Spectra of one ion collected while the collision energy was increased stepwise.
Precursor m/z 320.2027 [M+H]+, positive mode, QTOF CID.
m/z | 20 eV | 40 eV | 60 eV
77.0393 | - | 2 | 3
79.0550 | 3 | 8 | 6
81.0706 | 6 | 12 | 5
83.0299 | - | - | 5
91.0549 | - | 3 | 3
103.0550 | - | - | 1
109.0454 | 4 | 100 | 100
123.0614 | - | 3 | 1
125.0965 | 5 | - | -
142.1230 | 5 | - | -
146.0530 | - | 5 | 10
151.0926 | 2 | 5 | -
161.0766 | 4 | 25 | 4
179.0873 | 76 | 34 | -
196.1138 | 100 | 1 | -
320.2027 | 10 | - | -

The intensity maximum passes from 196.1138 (C11H15FNO+) at low energy to 109.0454 (C7H6F+) at high energy.
Formula: C19H26FNO2
Tentative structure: N(C(=O)CC(C)Cc1cccc(F)c1)C1(CC=C)CCOCC1
Which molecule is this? 4-(3-fluorophenyl)-3-methyl-N-[4-(prop-2-en-1-yl)oxan-4-yl]butanamide
